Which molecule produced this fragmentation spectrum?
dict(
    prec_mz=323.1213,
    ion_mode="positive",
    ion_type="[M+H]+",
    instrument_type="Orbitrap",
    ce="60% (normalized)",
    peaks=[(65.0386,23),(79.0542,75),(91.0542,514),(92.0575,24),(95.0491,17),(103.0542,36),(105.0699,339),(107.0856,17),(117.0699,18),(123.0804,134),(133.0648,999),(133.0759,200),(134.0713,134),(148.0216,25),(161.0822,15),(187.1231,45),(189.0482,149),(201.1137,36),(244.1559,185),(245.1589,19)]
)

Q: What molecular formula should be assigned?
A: C19H18N2OS
Q: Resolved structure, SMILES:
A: Cc1nc(-c2ccc(NC(=O)c3ccc(C)c(C)c3)cc2)cs1
